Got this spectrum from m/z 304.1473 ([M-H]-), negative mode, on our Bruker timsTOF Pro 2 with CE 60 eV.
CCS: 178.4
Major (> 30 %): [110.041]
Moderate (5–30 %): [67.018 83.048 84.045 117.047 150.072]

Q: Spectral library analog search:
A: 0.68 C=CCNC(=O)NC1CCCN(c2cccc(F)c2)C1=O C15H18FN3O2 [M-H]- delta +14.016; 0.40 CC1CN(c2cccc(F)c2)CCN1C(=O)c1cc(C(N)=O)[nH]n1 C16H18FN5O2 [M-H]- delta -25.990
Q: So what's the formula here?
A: C16H20FN3O2
Q: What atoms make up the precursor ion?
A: C16H19FN3O2-
Q: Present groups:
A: amide; aniline nitrogen; benzene ring; pyrrolidine; aryl fluoride
Q: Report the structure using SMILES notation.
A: CC(=O)N1CC(NC(=O)C2CCN(c3ccccc3F)C2)C1
Q: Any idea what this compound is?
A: N-(1-acetylazetidin-3-yl)-1-(2-fluorophenyl)pyrrolidine-3-carboxamide
